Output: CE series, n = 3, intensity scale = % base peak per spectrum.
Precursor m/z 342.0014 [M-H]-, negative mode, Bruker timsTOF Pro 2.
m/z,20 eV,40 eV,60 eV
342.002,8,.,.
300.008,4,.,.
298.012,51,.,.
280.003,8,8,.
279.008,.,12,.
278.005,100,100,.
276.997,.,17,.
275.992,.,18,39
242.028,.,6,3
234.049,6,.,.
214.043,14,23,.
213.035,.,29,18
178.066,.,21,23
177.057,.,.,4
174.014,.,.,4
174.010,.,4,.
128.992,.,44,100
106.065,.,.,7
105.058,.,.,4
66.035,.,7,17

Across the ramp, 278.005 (C13H9ClNO2S-) is the base peak at the low end and 128.992 (C6H3ClF-) at the high end.
Q: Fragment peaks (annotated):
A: 298.012 C13H10ClFNO2S-, 278.005 C13H9ClNO2S-, 128.992 C6H3ClF-
Q: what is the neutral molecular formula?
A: C14H11ClFNO4S
Q: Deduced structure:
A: c1ccc(NS(=O)(=O)c2cc(Cl)ccc2F)cc1CC(=O)O
